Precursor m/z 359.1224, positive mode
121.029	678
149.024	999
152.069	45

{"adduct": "[M+H]+", "formula": "C16H17F3N2O4", "precursor_ion": "C16H18F3N2O4+", "fragments": "152.069 C6H9F3N+; 121.029 C7H5O2+", "groups": "amide, benzene ring, piperidine, trifluoromethyl", "smiles": "CC(=O)N1CC(NC(=O)c2ccc3c(c2)OCO3)CCC1C(F)(F)F", "instrument": "Bruker timsTOF Pro 2", "collision_energy": "60 eV", "ccs": "176.0"}
